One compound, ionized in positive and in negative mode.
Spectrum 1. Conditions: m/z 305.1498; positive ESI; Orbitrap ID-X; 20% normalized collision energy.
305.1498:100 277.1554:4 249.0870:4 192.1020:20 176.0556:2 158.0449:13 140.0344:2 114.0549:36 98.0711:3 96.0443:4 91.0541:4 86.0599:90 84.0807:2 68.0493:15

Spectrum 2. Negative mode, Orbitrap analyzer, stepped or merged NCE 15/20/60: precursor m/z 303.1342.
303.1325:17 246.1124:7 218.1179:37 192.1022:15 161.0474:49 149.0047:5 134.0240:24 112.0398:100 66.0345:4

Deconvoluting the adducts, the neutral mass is 304.1425 from 305.1498 as [M+H]+, 304.1415 from 303.1342 as [M-H]-.
Assigned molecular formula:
C16H20N2O4
Exercise: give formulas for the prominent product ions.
from the [M-H]- precursor, 218.1179 C13H16NO2-, 192.1022 C11H14NO2-, 161.0474 C9H7NO2-, 134.0240 C7H4NO2-, 112.0398 C5H6NO2-
Give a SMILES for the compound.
C1C2CN(C(=O)Nc3ccc(OCCCC)cc3)C1C(=O)O2
